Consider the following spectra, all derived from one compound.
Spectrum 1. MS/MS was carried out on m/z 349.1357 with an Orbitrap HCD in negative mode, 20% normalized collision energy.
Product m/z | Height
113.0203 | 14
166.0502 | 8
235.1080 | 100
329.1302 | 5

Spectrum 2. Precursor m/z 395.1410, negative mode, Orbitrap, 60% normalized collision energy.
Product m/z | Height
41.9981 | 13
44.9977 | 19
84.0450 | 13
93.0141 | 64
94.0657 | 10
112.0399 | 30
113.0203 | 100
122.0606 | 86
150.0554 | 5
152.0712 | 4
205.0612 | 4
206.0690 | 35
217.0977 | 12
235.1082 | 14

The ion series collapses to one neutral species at 350.1430 from 349.1357 as [M-H]-; 350.1428 from 395.1410 as [M+HCOO]-.
Formula	C18H20F2N2O3
Fragments	from the [M-H]- precursor, 329.1302 C18H18FN2O3-, 235.1080 C12H15N2O3-, 113.0203 C6H3F2-
Smiles	CCc1cc(C(=O)NC(CC)C(O)c2c(F)cccc2F)cc(=O)[nH]1
